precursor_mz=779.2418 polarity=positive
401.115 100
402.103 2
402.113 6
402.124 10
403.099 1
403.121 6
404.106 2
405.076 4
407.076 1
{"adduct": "[2M+Na]+", "neutral_mass": "378.1249", "formula": "C18H22N2O5S", "instrument": "Bruker timsTOF Pro 2", "collision_energy": "20 eV", "ccs": "268.7"}
